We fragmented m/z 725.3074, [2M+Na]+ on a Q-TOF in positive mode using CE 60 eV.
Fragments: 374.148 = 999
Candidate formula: C20H21N3O3. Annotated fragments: 374.148 C20H21N3NaO3+.
